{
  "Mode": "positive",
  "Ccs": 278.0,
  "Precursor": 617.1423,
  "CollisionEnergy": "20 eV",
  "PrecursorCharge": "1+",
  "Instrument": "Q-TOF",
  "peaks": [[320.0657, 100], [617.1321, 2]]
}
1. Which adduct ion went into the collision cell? [2M+Na]+
2. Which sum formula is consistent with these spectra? C14H16ClNO4
3. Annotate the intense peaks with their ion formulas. 320.0657 C14H16ClNNaO4+
